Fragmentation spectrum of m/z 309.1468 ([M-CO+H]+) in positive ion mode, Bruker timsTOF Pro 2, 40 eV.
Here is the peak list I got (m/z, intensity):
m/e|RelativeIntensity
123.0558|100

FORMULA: C16H21ClN4O2
FRAGMENTS: 123.0558 C6H7N2O+
NAME: 5-chloro-N,N-dimethyl-6-{[1-(2-methylcyclopropyl)-5-oxopyrrolidin-3-yl]amino}pyridine-3-carboxamide
SMILES: CC1CC1N1CC(Nc2ncc(C(=O)N(C)C)cc2Cl)CC1=O
